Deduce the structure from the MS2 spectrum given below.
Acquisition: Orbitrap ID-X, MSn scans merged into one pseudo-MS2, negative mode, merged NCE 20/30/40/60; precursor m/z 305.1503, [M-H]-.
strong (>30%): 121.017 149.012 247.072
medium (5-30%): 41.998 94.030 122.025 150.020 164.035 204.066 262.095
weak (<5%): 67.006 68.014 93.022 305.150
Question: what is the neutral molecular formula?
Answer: C16H22N2O4
Question: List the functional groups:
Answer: amide, lactam, methoxy, benzene ring
Question: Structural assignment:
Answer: COc1cc(NC(=O)C2CCCC(=O)N2)ccc1OC(C)C
